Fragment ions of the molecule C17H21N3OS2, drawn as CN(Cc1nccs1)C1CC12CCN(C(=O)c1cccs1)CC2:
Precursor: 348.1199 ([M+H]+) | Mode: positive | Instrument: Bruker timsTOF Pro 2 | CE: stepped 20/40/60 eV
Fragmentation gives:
MINOR [<5%]:
82.9955 [C4H3S+] 110.0969 [C7H12N+] 141.0484 [C6H9N2S+] 218.0638 [C12H12NOS+]
INTERMEDIATE [5-30%]:
98.0064 [C4H4NS+] 220.0793 [C12H14NOS+] 263.1216 [C14H19N2OS+]
DOMINANT [>30%]:
110.9905 [C5H3OS+] 348.1204 [C17H22N3OS2+]
CCS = 174.7
